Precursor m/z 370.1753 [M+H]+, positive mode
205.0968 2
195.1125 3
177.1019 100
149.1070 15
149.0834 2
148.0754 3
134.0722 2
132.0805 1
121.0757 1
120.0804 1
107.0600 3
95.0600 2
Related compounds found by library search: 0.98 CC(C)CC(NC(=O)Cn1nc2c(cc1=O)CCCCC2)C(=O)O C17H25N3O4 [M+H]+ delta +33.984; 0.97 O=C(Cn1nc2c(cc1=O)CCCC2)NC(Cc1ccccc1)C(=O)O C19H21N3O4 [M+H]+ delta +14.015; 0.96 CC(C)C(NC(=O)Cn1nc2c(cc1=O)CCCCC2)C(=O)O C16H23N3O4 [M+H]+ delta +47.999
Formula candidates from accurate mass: C12H27N5O6S (-0.5 ppm), C10H21F2N9O4 (-1.2 ppm), C20H23N3O4 (-2.3 ppm); 32 CHNOPSFCl formulas within 5 ppm
Write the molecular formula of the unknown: C20H23N3O4
Annotated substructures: carboxylic acid; amide; benzene ring
What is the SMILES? C(=O)(Cn1nc2c(cc1=O)CCCCC2)NC(Cc1ccccc1)C(=O)O
MS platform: Orbitrap ID-X
Collision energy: 60% (normalized)
